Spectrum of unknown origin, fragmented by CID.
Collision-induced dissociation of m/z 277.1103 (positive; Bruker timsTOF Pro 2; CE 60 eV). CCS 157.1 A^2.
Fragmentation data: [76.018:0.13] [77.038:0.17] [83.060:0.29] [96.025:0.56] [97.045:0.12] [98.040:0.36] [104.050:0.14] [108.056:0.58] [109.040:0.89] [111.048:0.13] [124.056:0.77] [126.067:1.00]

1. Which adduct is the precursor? [M+H]+
2. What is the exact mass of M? 276.1023
3. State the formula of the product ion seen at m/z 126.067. C5H8N3O+
4. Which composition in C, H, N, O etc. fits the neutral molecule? C13H13FN4O2
5. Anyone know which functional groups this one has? amide, pyridine, pyrimidine, aryl fluoride
6. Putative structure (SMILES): Cc1cc(NC(=O)CCc2cncc(F)c2)nc(=O)[nH]1
